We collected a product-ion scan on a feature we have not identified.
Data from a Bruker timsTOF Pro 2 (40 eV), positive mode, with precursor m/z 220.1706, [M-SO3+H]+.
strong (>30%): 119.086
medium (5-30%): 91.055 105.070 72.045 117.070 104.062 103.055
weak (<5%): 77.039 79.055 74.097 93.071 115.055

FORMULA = C14H21NO4S
SMILES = CCCc1ccccc1S(=O)(=O)NC(C(=O)O)C(C)C
